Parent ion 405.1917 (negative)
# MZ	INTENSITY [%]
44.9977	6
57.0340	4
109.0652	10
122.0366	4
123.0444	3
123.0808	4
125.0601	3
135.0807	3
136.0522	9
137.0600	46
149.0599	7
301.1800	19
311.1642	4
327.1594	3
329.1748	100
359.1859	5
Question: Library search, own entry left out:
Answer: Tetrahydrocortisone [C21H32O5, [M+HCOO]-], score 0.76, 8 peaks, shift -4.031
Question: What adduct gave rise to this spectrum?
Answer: [M+HCOO]-
Question: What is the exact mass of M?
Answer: 360.1937
Question: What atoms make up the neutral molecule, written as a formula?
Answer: C21H28O5
Question: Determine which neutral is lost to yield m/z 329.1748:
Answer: C2H4O3
Question: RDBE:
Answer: 8
Question: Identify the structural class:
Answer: Hydroxysteroids
Question: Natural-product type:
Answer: Terpenoids > Steroids > Pregnane steroids
Question: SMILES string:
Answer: C12C(=O)CC3(C)C(CCC3(O)C(=O)CO)C1CCC1=CC(=O)CCC12C
Question: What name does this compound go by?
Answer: cortisone
Question: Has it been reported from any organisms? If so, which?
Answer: Homo sapiens
Question: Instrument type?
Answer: Orbitrap ID-X
Question: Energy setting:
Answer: stepped or merged NCE 15/20/60
